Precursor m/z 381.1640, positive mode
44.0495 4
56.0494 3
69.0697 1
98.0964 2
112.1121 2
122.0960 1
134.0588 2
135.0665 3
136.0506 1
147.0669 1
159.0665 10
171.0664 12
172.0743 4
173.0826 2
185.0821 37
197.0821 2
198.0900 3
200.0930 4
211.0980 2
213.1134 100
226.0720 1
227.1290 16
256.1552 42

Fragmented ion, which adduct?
[M+H]+
What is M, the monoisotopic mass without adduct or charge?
380.1572
Neutral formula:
C17H19F3N6O
Main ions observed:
256.1552 C14H18N5+; 227.1290 C13H15N4+; 213.1134 C12H13N4+; 185.0821 C10H9N4+; 171.0664 C9H7N4+
Functional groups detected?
urea; pyrrolidine; imidazole; trifluoromethyl
Which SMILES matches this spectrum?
CCC1CN(C(=O)NCC(F)(F)F)CC1c1cnc2cnc3[nH]ccc3n12
What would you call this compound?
Upadacitinib
Which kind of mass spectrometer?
Orbitrap ID-X
Energy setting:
NCE 60%
